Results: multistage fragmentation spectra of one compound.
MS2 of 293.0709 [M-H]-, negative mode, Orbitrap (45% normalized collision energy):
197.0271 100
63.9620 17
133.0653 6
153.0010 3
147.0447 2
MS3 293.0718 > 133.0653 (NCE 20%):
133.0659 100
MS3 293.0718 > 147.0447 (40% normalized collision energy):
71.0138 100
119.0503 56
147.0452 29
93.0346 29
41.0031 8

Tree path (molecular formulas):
C12H13N4O3S- -(C3H4N4O2S)-> C9H9O-
FORMULA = C12H14N4O3S
SMILES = Cn1nncc1NS(=O)(=O)c1ccc2c(c1)CCCO2
